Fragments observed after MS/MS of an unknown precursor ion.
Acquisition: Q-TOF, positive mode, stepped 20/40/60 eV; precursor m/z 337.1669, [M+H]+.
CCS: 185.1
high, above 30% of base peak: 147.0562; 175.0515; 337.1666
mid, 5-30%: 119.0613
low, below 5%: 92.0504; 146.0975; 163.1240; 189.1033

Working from [M+H]+: M = 337.1669 - 1.0073 = 336.1596 Da.
Candidates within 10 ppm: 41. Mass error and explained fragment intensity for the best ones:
C16H21FN4O3 -0.4 ppm, 100%
C19H20N4O2 +3.0 ppm, 100%
C14H21ClN8 +5.5 ppm, 100%
On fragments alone C19H20N4O2 and C14H21ClN8 are a draw. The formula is C19H20N4O2 (+3.0 ppm, RDBE 12).
Explaining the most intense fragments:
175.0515 C9H7N2O2+, loss of C10H14N2
147.0562 C8H7N2O+, loss of C11H14N2O
119.0613 C7H7N2+, loss of C12H14N2O2
92.0504 C6H6N+, loss of C13H15N3O2
Pieces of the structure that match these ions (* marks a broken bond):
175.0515 *C(=O)c1ccc2c(c1)[nH]c(=O)n2C
147.0562 *c1ccc2c(c1)[nH]c(=O)n2C
92.0504 *c1cccc(C)n1
Note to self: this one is Cc1cccc(C2CCCN2C(=O)c2ccc3c(c2)[nH]c(=O)n3C)n1, C19H20N4O2.
